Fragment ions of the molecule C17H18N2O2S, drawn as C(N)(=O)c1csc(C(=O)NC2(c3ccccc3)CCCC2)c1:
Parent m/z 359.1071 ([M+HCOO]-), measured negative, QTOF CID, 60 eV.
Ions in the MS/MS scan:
126.0014 / 100
82.9968 / 76
126.0090 / 17
CCS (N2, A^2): 184.4
